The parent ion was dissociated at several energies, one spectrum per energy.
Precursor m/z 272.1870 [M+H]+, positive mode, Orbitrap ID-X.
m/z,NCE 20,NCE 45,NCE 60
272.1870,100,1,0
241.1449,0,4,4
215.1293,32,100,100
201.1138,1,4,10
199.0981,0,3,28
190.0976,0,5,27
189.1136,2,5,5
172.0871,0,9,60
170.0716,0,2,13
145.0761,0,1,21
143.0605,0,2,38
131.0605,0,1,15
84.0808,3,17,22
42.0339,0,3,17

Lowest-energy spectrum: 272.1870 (C15H22N5+) on top. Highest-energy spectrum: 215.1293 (C12H15N4+) on top.
Write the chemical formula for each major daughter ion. 215.1293 C12H15N4+, 201.1138 C11H13N4+, 199.0981 C11H11N4+, 172.0871 C10H10N3+, 170.0716 C10H8N3+, 143.0605 C9H7N2+, 131.0605 C8H7N2+, 84.0808 C5H10N+
Formula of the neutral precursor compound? C15H21N5
Structure, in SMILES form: CN1CCN(c2nc(N(C)C)c3ccccc3n2)CC1
